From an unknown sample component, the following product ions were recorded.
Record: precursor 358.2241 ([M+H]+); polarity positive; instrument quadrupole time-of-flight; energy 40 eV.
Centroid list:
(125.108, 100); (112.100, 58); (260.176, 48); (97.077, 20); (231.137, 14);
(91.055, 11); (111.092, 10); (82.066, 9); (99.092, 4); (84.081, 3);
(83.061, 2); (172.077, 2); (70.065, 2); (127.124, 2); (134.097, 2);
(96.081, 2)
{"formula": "C19H27N5O2", "groups": "amide, tertiary amine, benzene ring, piperazine", "name": "N-benzyl-2-{4-[1-(3-ethyl-1,2,4-oxadiazol-5-yl)ethyl]piperazin-1-yl}acetamide", "smiles": "CCc1noc(C(C)N2CCN(CC(=O)NCc3ccccc3)CC2)n1"}
